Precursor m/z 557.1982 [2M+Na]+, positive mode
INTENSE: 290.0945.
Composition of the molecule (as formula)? C12H17N3O2S. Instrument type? Bruker timsTOF Pro 2. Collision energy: 60 eV. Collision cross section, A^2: 242.5.
